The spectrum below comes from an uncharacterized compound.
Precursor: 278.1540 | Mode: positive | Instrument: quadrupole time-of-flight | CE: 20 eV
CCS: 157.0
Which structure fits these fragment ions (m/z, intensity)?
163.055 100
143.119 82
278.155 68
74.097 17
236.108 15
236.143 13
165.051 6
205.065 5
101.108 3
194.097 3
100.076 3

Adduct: [M+H]+
Formula: C11H23N3O3S
Smiles: CC(=O)N1CCCN(S(=O)(=O)N(C)C(C)C)CC1
Name: 4-acetyl-N-methyl-N-(propan-2-yl)-1,4-diazepane-1-sulfonamide
